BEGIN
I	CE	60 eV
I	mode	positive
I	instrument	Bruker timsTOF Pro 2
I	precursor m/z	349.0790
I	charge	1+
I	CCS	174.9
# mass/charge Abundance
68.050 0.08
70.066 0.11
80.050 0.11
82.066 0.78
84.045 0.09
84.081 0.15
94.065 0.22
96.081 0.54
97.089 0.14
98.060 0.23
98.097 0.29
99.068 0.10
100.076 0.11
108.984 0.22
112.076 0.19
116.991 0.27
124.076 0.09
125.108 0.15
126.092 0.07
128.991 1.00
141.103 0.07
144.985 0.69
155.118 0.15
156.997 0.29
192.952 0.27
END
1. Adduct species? [M+H]+
2. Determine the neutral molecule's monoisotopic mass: 348.0711
3. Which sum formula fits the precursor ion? C14H19ClFN2O3S+
4. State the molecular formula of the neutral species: C14H18ClFN2O3S
5. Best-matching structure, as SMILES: CN1CCC2OCCN(S(=O)(=O)c3c(F)cccc3Cl)C2C1
